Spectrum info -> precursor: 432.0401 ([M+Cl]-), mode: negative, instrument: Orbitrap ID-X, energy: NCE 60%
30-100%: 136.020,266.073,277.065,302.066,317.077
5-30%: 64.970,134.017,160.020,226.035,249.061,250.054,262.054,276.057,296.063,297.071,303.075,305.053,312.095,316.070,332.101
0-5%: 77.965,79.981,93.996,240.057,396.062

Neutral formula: C17H14F3N3O3S
Compound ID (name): Deracoxib
Suggested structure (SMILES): COc1ccc(-c2cc(C(F)F)nn2-c2ccc(S(N)(=O)=O)cc2)cc1F
